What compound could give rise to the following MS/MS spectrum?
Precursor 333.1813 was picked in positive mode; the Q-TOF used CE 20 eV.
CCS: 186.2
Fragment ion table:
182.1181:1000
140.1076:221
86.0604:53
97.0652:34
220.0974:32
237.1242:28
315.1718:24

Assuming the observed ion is [M+H]+, M is 333.1813 - 1.0073 = 332.1740 Da.
Filtering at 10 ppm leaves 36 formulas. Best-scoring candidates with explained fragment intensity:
C11H24N8O2S -0.8 ppm, 100%
C18H24N2O4 +1.3 ppm, 100%
C13H25ClN6O2 +3.8 ppm, 100%
C14H20N8O2 +9.3 ppm, 100%
Candidates C18H24N2O4 and C14H20N8O2 explain the spectrum equally; C18H24N2O4 is correct (+1.3 ppm, RDBE 8).
Here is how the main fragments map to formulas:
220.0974 C12H14NO3+, loss of C6H11NO
182.1181 C10H16NO2+, loss of C8H9NO2
140.1076 C8H14NO+, loss of C10H11NO3
97.0652 C6H9O+, loss of C12H16N2O3
86.0604 C4H8NO+, loss of C14H17NO3
Compound: Cc1ccc(C(=O)O)cc1NC(=O)CC(C)NC(=O)C1CCCC1; Formula: C18H24N2O4
